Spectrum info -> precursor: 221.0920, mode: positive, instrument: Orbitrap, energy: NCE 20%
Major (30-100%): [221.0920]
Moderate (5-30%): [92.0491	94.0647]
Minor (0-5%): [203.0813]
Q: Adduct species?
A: [M+H]+
Q: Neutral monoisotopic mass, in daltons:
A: 220.0848
Q: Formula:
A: C11H12N2O3
Q: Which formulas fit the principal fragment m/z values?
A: 94.0647 C6H8N+, 92.0491 C6H6N+
Q: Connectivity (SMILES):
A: O=C(O)C1CC(=O)N(Cc2cccnc2)C1
